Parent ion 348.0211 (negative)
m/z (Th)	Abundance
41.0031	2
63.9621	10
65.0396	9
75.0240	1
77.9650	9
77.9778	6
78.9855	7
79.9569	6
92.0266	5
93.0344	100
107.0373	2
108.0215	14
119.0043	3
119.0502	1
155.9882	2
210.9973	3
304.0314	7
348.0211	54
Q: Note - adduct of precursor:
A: [M-H]-
Q: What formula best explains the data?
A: C12H15NO7S2
Q: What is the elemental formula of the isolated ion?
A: C12H14NO7S2-
Q: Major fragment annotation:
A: 108.0215 C6H4O2-, 93.0344 C6H5O-, 63.9621 O2S-
Q: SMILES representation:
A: CC1(NS(=O)(=O)c2ccc(O)c(C(=O)O)c2)CCS(=O)(=O)C1
Q: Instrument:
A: Orbitrap ID-X, MSn scans merged into one pseudo-MS2
Q: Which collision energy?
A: NCE 20/40/45/60 merged
